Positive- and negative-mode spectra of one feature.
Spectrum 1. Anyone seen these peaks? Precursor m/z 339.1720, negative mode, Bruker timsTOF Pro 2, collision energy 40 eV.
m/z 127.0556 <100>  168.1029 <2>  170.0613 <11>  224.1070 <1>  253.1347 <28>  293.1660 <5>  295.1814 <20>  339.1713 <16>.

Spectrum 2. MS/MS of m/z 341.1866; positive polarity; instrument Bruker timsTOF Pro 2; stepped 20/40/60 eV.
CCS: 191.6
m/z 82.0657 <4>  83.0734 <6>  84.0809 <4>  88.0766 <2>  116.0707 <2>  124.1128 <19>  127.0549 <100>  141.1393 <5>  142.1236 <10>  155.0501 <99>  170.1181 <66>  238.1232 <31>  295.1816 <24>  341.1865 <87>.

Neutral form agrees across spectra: 340.1793 from 339.1720 as [M-H]-, 340.1793 from 341.1866 as [M+H]+.
formula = C20H24N2O3
fragments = from the [M+H]+ precursor, 295.1816 C19H23N2O+; 238.1232 C16H16NO+; 170.1181 C9H16NO2+; 155.0501 C11H7O+; 127.0549 C10H7+
smiles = CCC(C(=O)O)N1CCCC(NC(=O)c2ccc3ccccc3c2)C1
